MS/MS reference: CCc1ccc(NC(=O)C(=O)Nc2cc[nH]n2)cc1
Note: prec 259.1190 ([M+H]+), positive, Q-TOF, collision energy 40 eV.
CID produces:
110.0357 | 100 <C4H4N3O+>; 84.0560 | 30 <C3H6N3+>; 120.0815 | 29 <C8H10N+>; 82.0404 | 17 <C3H4N3+>; 93.0706 | 16 <C7H9+>; 122.0973 | 12 <C8H12N+>; 105.0705 | 8 <C8H9+>; 77.0390 | 8 <C6H5+>
Collision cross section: 168.9
